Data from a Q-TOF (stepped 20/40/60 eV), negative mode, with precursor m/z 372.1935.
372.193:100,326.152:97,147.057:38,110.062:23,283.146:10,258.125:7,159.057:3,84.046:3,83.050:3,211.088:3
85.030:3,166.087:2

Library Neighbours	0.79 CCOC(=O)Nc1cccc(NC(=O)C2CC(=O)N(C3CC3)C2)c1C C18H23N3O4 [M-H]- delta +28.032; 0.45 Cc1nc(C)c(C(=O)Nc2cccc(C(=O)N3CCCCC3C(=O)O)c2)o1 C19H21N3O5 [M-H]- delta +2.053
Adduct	[M-H]-
Candidate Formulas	C13H27N9O2S (-0.2 ppm), C20H27N3O4 (+1.7 ppm), C11H26F3N9S (+6.4 ppm), C17H31N3O4S (-7.4 ppm); 54 CHNOPSFCl formulas within 10 ppm
Formula	C20H27N3O4
Fragments	326.152 C18H20N3O3-, 283.146 C17H19N2O2-, 258.125 C14H16N3O2-, 159.057 C9H7N2O-, 147.057 C8H7N2O-, 110.062 C6H8NO-
Smiles	CCOC(=O)Nc1cccc(NC(=O)C2CCCN(C(=O)C3CC3)C2)c1C
Name	ethyl N-[3-(1-cyclopropanecarbonylpiperidine-3-amido)-2-methylphenyl]carbamate
